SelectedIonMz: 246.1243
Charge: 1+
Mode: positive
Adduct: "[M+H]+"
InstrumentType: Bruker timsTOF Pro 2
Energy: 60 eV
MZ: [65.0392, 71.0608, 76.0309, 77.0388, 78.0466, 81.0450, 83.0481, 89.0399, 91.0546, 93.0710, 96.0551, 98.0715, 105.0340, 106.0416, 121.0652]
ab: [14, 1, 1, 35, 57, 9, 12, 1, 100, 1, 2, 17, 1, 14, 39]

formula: C13H15N3O2
smiles: n1(C)ccc(NC(=O)Cc2cccc(OC)c2)n1
